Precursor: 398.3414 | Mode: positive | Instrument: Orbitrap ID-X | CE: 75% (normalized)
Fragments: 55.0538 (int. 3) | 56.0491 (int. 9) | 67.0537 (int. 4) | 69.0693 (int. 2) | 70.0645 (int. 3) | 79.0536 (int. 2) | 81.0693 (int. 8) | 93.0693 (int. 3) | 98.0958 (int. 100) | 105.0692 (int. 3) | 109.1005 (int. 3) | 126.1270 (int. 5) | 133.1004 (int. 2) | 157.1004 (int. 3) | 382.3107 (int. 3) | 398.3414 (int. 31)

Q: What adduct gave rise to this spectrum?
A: [M+H]+
Q: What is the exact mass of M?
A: 397.3345
Q: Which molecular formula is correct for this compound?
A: C27H43NO
Q: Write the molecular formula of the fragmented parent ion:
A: C27H44NO+
Q: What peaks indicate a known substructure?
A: 70.0645 = pyrrolinium (proline/pyrrolidine immonium)
Q: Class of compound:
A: Lipids and lipid-like molecules > Steroids and steroid derivatives
Q: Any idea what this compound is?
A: Solanidine
Q: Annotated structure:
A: C12=CCC3C(CCC4(C)C3CC3C4C(C)C4CCC(C)CN43)C1(C)CCC(O)C2
Q: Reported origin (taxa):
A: Solanum tuberosum, Veratrum taliense and 17 more
